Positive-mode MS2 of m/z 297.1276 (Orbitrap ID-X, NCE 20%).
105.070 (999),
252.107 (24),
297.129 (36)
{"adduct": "[M+H]+", "neutral_mass": "296.1195", "formula": "C14H20N2O3S", "smiles": "Cc1cccc(CNC2(C(N)=O)CCS(=O)(=O)CC2)c1"}
